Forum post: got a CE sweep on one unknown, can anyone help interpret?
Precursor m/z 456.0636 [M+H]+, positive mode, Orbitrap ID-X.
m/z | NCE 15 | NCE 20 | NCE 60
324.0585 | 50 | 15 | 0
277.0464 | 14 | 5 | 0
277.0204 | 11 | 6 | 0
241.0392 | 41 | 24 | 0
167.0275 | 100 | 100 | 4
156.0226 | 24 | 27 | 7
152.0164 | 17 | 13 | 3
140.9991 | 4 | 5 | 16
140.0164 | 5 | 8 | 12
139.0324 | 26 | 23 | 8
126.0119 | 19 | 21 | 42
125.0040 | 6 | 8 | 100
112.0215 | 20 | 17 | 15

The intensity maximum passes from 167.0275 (C7H7N2OS+) at low energy to 125.0040 (C4H3N3S+) at high energy.
State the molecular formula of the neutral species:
C16H17N5O7S2
What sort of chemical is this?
Lactams / Beta lactams
Biosynthesis-based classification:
Amino acids and Peptides > β-lactams
Identify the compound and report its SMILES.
CON=C(C(=O)NC1C(=O)N2C(C(=O)O)=C(COC(C)=O)CSC12)c1csc(N)n1
Which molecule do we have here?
cefotaxime
